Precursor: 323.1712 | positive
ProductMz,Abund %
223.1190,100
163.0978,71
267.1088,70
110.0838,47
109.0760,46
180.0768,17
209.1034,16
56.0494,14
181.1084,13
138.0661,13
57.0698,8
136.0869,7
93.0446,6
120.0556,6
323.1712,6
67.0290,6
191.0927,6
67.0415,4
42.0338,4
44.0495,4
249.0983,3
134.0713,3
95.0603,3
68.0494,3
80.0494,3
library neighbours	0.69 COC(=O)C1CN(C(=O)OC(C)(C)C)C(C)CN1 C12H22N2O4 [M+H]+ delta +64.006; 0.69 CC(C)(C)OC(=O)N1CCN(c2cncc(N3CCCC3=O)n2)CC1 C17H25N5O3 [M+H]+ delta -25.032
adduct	[M+H]+
neutral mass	322.1641
formula	C15H22N4O4
fragments	267.1088 C11H15N4O4+, 223.1190 C10H15N4O2+, 163.0978 C8H11N4+, 110.0838 C6H10N2+, 109.0760 C6H9N2+
neutral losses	C4H8 (butene) to 267.1088; C5H8O2 (a Boc group, as isobutene + CO2) to 223.1190
diagnostic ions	57.0698 = butyl cation
smiles	COC(=O)c1cncc(N2CCN(C(=O)OC(C)(C)C)CC2)n1
instrument	Orbitrap ID-X, MSn scans merged into one pseudo-MS2
collision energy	merged NCE 20/30/40/60
